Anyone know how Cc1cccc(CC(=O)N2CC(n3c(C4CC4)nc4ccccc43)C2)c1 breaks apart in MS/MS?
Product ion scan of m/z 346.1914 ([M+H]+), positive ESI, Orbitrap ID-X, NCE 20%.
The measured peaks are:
56.0494:9[C3H6N+] 346.1906:100[C22H24N3O+]
